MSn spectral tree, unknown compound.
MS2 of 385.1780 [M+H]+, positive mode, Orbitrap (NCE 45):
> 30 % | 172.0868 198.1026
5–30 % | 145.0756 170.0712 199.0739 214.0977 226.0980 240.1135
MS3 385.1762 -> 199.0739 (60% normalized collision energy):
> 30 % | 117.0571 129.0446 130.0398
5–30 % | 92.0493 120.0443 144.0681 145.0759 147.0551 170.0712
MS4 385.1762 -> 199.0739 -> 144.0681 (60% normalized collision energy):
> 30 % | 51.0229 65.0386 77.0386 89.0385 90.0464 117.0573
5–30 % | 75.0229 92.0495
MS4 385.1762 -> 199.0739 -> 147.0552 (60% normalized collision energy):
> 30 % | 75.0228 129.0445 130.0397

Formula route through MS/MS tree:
C22H21N6O+ -(C11H12N3)-> C11H9N3O+ -(C2HNO)-> C9H8N2+
C22H21N6O+ -(C11H12N3)-> C11H9N3O+ -(C3H2N)-> C8H7N2O+
Q: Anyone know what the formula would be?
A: C22H20N6O
Q: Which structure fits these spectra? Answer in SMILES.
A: O=c1cc(N2CCN(c3cnc4ccccc4n3)CC2)c(-c2ccccc2)n[nH]1
